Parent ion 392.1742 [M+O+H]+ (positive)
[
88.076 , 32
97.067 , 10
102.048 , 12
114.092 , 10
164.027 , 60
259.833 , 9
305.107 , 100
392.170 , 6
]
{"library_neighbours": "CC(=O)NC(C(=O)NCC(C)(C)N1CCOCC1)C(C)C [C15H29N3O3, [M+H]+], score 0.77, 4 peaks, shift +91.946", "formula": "C20H26ClN3O2", "fragments": "305.107 C16H18ClN2O2+; 164.027 C9H7ClN+; 114.092 C6H12NO+", "smiles": "O=C(Cc1c[nH]c2cc(Cl)ccc12)NCC1(N2CCCC2)CCOCC1", "instrument": "Bruker timsTOF Pro 2", "collision_energy": "stepped 20/40/60 eV", "ccs": "190.0"}
